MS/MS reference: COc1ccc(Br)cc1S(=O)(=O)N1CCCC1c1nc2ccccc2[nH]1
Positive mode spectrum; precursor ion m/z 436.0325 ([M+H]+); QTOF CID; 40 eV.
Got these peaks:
mz,intensity,formula
78.046,7,C6H6+
106.042,6,
119.061,57,C7H7N2+
132.070,16,C8H8N2+
145.077,9,C9H9N2+
156.966,17,C6H6Br+
157.076,10,C10H9N2+
158.085,36,C10H10N2+
159.092,31,C10H11N2+
169.077,10,C11H9N2+
171.093,100,C11H11N2+
184.962,7,
186.104,19,C11H12N3+
186.957,10,
248.922,63,C7H6BrO3S+
317.982,28,C11H13BrNO3S+
436.034,29,C18H19BrN3O3S+
Ion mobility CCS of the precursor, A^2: 191.3
